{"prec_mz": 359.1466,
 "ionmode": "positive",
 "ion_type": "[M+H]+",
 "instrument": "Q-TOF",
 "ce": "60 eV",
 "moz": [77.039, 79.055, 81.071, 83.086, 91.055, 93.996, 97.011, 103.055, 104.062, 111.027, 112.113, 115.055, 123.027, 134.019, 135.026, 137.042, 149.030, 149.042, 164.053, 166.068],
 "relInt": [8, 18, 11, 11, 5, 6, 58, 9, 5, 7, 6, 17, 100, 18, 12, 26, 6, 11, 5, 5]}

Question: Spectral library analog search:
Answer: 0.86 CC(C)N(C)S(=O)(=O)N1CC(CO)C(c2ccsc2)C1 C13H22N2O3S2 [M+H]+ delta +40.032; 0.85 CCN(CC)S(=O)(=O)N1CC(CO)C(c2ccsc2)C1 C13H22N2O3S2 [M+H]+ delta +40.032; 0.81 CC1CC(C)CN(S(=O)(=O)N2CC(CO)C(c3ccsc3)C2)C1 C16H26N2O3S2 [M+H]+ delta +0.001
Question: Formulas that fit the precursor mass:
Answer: C16H26N2O3S2 (+2.3 ppm), C14H28FO5PS (+3.9 ppm), C18H25Cl2FN2 (+4.0 ppm), C13H24F2N2O5S (+5.4 ppm), C13H28ClFN4S2 (-9.7 ppm); 87 CHNOPSFCl formulas within 10 ppm
Question: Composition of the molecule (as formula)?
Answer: C16H26N2O3S2
Question: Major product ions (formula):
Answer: 137.042 C8H9S+, 134.019 C8H6S+, 123.027 C7H7S+, 97.011 C5H5S+, 79.055 C6H7+
Question: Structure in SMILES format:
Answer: CN(C1CCCCC1)S(=O)(=O)N1CC(CO)C(c2ccsc2)C1
